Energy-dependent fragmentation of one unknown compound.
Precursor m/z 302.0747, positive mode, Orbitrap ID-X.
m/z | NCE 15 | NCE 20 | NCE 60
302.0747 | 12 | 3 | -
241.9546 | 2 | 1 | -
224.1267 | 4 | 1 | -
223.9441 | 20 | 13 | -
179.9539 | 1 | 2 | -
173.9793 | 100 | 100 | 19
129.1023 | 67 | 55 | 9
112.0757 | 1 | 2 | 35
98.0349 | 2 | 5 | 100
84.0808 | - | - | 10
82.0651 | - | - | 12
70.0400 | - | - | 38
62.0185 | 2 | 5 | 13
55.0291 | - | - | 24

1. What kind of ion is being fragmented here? [M+H]+
2. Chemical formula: C10H15N5O2S2
3. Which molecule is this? 1-{[(5-amino-1,3,4-thiadiazol-2-yl)sulfanyl]acetyl}piperidine-4-carboxamide
4. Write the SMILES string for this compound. NC(=O)C1CCN(C(=O)CSc2nnc(N)s2)CC1
